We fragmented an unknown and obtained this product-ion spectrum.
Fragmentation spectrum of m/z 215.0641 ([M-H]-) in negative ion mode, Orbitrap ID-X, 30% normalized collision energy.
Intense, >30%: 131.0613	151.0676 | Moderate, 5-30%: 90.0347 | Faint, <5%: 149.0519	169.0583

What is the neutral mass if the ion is [M-H]-? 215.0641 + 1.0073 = 216.0714 Da.
Got 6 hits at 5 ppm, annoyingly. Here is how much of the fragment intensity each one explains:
C10H14FO2P -0.8 ppm, 37%
C9H10F2N2O2 +1.6 ppm, 100%
C12H12N2S -3.4 ppm, 63%
C14H13Cl +3.7 ppm, 0%
m/z 151.0676 unexplained by C12H12N2S; explained by C9H10F2N2O2 as C8H8FN2-.
C9H10F2N2O2 accounts for the largest share of fragment intensity and is selected (+1.6 ppm, RDBE 5).
Interpretation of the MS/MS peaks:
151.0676 C8H8FN2-, loss of CHFO2
131.0613 C8H7N2-, loss of CH2F2O2
90.0347 C6H4N-, loss of C3H5F2NO2
Spectrum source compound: O=C(O)Cn1nc(C(F)F)c2c1CCC2, C9H10F2N2O2.
